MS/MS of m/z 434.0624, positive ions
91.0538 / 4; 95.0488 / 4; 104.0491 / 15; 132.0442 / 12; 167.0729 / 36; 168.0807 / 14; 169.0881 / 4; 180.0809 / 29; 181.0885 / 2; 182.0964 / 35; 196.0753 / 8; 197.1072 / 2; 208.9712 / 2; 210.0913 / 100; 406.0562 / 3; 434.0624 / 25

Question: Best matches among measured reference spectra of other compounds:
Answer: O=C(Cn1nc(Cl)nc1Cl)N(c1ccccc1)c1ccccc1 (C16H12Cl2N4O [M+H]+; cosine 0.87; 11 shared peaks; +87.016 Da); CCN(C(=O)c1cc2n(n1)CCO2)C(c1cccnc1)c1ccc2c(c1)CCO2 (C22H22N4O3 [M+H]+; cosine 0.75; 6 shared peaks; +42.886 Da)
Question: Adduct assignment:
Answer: [M+H]+
Question: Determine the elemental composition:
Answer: C21H16BrN5O
Question: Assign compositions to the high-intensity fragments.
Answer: 210.0913 C14H12NO+; 196.0753 C13H10NO+; 182.0964 C13H12N+; 180.0809 C13H10N+; 168.0807 C12H10N+; 167.0729 C12H9N+; 132.0442 C8H6NO+; 104.0491 C7H6N+
Question: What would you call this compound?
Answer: 2-[5-(4-bromophenyl)-1H-tetraazol-1-yl]-N,N-diphenylacetamide
Question: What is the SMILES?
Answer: O=C(Cn1nnnc1-c1ccc(Br)cc1)N(c1ccccc1)c1ccccc1
Question: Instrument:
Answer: Orbitrap ID-X
Question: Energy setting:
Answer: stepped or merged NCE 20/30/60
